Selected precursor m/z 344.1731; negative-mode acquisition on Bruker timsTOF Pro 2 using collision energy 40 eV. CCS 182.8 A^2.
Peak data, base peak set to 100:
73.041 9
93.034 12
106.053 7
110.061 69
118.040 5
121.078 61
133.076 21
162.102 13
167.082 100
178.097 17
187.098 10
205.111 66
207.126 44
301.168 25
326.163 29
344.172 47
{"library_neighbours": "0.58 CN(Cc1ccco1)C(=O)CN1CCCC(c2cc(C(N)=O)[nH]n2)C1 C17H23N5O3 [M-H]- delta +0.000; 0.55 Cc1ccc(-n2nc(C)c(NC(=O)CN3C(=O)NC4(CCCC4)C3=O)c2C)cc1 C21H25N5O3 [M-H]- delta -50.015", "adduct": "[M-H]-", "neutral_mass": "345.1801", "candidate_formulas": "C16H31Cl2F2N (+0.6 ppm), C17H23N5O3 (+0.8 ppm), C17H26ClF2N3 (+5.9 ppm); 37 CHNOPSFCl formulas within 10 ppm", "formula": "C17H23N5O3", "groups": "amide, tertiary amine, piperidine, furan, pyrazole", "smiles": "CC(NC(=O)CN1CCCC(c2cc(C(N)=O)[nH]n2)C1)c1ccco1"}
